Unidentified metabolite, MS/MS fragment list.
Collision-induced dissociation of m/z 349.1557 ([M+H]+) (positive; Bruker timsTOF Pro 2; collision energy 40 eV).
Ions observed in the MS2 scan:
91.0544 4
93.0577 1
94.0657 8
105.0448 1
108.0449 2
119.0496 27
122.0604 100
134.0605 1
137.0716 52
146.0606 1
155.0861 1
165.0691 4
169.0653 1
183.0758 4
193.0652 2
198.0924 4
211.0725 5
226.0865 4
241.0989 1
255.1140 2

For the [M+H]+ case the neutral comes to 349.1557 - 1.0073 = 348.1484 Da.
Exam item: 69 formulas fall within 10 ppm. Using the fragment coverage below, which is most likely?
C14H20N8OS +1.0 ppm, 100%
C11H21FN8O2S -2.3 ppm, 100%
C21H20N2O3 +3.0 ppm, 98%
Fragment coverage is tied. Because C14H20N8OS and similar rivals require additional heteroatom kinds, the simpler C21H20N2O3 is chosen (+3.0 ppm; RDBE 13).
The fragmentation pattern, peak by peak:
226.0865 C14H12NO2+, loss of C7H9NO
198.0924 C13H12NO+, loss of C8H9NO2
165.0691 C13H9+, loss of C8H12N2O3
137.0716 C7H9N2O+, loss of C14H12O2
122.0604 C7H8NO+, loss of C14H13NO2
119.0496 C8H7O+, loss of C13H14N2O2
94.0657 C6H8N+, loss of C15H13NO3
91.0544 C7H7+, loss of C14H14N2O3; benzyl/tropylium
Structural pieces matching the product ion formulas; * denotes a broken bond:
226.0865 *NC(=O)c1ccccc1COc1ccccc1
137.0716 *NCc1ccc(OC)nc1
122.0604 *Cc1ccc(OC)nc1
119.0496 *Cc1ccccc1C(*)=O
Confirmed: COc1ccc(CNC(=O)c2ccccc2COc2ccccc2)cn1 (C21H20N2O3).
Remember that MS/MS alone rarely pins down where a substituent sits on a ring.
